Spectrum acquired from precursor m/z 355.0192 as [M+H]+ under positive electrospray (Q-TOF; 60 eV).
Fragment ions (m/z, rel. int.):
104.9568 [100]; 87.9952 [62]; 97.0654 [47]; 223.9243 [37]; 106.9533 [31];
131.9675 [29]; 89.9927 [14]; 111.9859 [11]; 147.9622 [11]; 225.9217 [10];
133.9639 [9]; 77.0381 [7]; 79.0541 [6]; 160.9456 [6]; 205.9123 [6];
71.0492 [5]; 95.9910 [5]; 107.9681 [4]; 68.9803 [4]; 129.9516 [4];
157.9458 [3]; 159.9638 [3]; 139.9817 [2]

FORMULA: C11H15ClN2O5S2
SMILES: NS(=O)(=O)c1sc(Cl)cc1C(=O)NCC(O)C1CCCO1
